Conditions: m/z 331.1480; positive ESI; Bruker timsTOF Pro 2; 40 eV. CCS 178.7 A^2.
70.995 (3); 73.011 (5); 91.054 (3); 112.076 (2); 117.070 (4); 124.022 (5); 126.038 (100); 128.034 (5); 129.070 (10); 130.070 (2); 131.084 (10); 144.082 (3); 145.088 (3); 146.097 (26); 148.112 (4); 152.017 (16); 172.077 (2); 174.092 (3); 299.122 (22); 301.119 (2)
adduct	[M+H]+
neutral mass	330.1402
candidate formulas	C18H19F5 (+0.1 ppm), C18H22N2O2S (+1.6 ppm), C11H19FN8OS (+6.3 ppm); 57 CHNOPSFCl formulas within 10 ppm
formula	C18H22N2O2S
neutral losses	CH4O (methanol) to 299.122
smiles	COC(C)c1nc(C)c(C(=O)N2CCc3ccccc3CC2)s1
name	3-[2-(1-methoxyethyl)-4-methyl-1,3-thiazole-5-carbonyl]-2,3,4,5-tetrahydro-1H-3-benzazepine
